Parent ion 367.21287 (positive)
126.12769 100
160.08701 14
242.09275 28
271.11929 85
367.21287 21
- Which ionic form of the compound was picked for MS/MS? [M+H]+
- Predicted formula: C21H26N4O2
- Functional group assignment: amide; lactam; benzene ring; pyrazole
- Enter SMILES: CC1CCC(N2CC(C(=O)Nc3cn[nH]c3-c3ccccc3)CC2=O)CC1
- Which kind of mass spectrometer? Orbitrap ID-X
- Collision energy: 20% (normalized)
